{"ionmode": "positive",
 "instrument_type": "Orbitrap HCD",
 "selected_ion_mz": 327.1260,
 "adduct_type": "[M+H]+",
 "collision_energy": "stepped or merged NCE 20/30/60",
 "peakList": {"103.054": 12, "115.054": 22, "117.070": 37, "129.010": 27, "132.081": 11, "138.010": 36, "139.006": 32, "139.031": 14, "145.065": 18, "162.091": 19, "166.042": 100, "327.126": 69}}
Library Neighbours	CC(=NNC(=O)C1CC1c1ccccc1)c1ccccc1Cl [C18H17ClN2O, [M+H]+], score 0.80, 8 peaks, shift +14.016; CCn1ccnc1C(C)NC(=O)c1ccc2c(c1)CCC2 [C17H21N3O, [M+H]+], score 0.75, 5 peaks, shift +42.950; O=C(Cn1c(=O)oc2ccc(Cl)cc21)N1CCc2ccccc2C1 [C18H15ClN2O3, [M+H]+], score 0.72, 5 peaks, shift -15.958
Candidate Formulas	C19H19ClN2O (+0.4 ppm), C11H21Cl2FN6 (-0.5 ppm), C8H17F2N8O2P (+2.2 ppm), C11H17F3N4O4 (-4.5 ppm); 28 CHNOPSFCl formulas within 5 ppm
Formula	C19H19ClN2O
Precursor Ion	C19H20ClN2O+
Smiles	CCC(=NNC(=O)C1CC1c1ccccc1)c1cccc(Cl)c1
